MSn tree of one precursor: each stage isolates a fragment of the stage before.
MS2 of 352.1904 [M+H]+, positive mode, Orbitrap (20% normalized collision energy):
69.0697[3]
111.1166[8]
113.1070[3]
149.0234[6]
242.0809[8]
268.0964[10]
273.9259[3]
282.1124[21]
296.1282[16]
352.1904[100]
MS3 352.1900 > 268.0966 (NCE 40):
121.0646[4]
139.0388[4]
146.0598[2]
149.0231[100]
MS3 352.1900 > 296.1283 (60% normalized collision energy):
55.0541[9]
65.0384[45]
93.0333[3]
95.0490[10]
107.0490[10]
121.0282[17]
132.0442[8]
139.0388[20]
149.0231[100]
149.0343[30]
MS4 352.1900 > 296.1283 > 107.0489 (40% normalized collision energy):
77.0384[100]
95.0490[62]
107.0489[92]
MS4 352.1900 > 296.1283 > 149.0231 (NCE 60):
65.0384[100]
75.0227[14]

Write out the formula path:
C22H26NO3+ -(C6H12)-> C16H14NO3+
C22H26NO3+ -(C4H8)-> C18H18NO3+ -(C11H11NO2)-> C7H7O+
C22H26NO3+ -(C4H8)-> C18H18NO3+ -(C10H13N)-> C8H5O3+
Elemental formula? C22H25NO3. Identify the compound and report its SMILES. C1(C)(C)CCC(C)(C)c2ccc(NC(=O)c3ccc(C(=O)O)cc3)cc21. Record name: Tamibarotene.
